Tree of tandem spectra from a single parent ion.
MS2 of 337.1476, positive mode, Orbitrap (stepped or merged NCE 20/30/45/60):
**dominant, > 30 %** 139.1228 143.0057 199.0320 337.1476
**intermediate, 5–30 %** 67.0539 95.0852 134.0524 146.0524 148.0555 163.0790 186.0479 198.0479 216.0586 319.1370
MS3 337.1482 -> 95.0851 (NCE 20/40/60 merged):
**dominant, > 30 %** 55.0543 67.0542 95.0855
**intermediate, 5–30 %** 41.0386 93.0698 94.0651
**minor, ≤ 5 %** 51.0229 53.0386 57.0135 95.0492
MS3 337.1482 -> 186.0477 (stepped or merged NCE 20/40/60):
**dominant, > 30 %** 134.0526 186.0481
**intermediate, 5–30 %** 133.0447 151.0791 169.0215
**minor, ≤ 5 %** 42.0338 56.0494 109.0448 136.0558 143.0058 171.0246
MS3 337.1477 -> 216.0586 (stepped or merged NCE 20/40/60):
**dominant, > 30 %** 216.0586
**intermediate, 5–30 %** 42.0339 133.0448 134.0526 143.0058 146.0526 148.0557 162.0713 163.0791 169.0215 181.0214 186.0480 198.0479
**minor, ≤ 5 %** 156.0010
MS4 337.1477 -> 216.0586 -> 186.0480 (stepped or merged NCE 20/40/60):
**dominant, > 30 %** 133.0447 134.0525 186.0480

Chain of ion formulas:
C18H23ClFN2O+ -(C11H12ClFN2O)-> C7H11+
C18H23ClFN2O+ -(C9H13NO)-> C9H10ClFN+
C18H23ClFN2O+ -(C8H11N)-> C10H12ClFNO+ -(CH2O)-> C9H10ClFN+
Which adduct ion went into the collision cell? [M+H]+. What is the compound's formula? C18H22ClFN2O. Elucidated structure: CC1(C#N)CCC(NC2CCOC2c2ccc(Cl)c(F)c2)CC1.
